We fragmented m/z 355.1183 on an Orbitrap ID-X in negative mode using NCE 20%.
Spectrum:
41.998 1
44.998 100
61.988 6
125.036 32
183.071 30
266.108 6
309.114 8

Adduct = [M+HCOO]-
Neutral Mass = 310.1212
Precursor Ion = C13H19N6O4S-
Fragments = 309.114 C12H17N6O2S-; 266.108 C11H16N5OS-; 183.071 C7H11N4S-; 125.036 C5H5N2O2-
Neutral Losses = CH2O2 (formic acid from the adduct) to 309.114
Formula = C12H18N6O2S
Rdbe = 7
Groups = amide; aniline nitrogen; urea; piperazine
Smiles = N1(C(=O)C2(NC(N)=O)CC2)CCN(c2nc(C)ns2)CC1
